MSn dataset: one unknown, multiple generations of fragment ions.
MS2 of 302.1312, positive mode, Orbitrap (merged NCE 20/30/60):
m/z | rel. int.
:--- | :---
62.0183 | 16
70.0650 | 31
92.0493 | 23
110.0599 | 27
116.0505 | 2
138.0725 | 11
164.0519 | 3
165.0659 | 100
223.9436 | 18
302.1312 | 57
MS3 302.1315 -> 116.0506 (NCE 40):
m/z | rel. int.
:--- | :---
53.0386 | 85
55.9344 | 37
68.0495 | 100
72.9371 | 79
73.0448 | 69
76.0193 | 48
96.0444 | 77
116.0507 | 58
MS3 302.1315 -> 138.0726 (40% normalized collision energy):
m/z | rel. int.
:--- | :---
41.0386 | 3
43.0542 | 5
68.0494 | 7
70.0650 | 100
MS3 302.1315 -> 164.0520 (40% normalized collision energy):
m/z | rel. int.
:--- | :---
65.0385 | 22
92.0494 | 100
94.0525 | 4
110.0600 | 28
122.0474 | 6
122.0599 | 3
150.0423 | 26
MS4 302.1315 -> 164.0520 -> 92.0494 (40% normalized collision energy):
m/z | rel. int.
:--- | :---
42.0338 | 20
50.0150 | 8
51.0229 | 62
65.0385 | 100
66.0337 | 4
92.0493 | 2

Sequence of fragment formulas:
C13H18F2N3O3+ -(C8H11FN2O2)-> C5H7FNO+
C13H18F2N3O3+ -(C8H8N2O2)-> C5H10F2NO+
C13H18F2N3O3+ -(C7H10N2O)-> C6H8F2NO2+ -(F2H2O2)-> C6H6N+
1. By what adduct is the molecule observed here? [M+H]+
2. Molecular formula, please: C13H17F2N3O3
3. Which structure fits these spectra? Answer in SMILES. COc1ccc(C)nc1NC(=O)N1CCC(OC(F)F)C1
